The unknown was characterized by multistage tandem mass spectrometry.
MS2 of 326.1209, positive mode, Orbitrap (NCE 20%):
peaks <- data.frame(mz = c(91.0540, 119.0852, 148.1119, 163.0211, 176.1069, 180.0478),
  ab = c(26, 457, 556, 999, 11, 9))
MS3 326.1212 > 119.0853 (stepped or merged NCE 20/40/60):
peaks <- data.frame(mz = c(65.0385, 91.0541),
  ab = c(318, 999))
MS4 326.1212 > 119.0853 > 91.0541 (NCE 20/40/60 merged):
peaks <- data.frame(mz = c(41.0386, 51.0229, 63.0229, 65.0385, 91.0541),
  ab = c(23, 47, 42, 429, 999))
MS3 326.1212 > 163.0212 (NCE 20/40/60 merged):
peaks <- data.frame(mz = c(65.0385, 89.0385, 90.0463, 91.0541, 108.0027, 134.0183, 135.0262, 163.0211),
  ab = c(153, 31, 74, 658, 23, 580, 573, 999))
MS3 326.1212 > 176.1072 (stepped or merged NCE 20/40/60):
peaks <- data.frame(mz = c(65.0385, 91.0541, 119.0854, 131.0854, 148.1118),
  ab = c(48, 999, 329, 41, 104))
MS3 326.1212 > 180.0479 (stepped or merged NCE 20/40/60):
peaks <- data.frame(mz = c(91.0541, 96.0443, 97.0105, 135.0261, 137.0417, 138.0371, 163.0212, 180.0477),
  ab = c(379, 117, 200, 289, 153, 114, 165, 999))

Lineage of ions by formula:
C19H20NO2S+ -(C10H9NO2S)-> C9H11+ -(C2H4)-> C7H7+
C19H20NO2S+ -(C10H13NO)-> C9H7OS+
C19H20NO2S+ -(C8H6OS)-> C11H14NO+
C19H20NO2S+ -(C10H10O)-> C9H10NOS+
1. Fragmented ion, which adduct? [M+H]+
2. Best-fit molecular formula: C19H19NO2S
3. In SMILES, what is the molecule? CCC(C(=O)NCc1cc(-c2ccoc2)cs1)c1ccccc1
